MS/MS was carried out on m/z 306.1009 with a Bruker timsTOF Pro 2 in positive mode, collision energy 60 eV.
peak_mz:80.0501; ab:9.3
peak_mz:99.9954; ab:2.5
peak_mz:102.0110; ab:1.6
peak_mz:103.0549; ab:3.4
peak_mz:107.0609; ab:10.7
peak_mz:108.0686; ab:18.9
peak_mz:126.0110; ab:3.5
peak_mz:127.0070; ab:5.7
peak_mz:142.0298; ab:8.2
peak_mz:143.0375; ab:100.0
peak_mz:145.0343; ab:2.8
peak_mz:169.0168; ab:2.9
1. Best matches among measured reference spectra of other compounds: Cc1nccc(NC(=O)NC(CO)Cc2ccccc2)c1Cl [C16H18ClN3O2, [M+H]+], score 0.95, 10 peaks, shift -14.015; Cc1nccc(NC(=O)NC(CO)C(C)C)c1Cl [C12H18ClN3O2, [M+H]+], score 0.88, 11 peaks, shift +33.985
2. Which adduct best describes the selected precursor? [M+H]+
3. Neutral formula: C15H16ClN3O2
4. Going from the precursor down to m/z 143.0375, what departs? C9H9NO2
5. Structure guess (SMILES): Cc1nccc(NC(=O)NC(CO)c2ccccc2)c1Cl
